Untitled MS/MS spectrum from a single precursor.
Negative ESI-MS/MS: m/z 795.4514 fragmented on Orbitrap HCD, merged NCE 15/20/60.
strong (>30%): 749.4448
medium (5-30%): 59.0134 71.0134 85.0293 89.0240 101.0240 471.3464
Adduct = [M+HCOO]-
Precursor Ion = C42H67O14-
Formula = C41H66O12
Rdbe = 9
Groups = carboxylic acid, alcohol, glycoside, steroid-type tetracycle
Smiles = C=C(C)C1CCC2(C(=O)O)CCC3(C)C(CCC4C5(C)CCC(OC6OCC(O)C(O)C6OC6OC(C)C(O)C(O)C6O)C(C)(CO)C5CCC43C)C12
Name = Pulchinenoside A
Main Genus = Pulsatilla
